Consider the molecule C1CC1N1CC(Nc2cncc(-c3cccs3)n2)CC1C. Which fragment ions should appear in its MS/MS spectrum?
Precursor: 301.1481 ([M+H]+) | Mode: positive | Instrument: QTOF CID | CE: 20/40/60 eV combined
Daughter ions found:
strong (>30%): 124.113 [C8H14N+] 301.149 [C16H21N4S+]
medium (5-30%): 202.044 [C10H8N3S+] 82.066 [C5H8N+] 216.060 [C11H10N3S+] 134.007 178.044 [C8H8N3S+] 161.018 [C8H5N2S+]
CCS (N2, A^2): 166.8
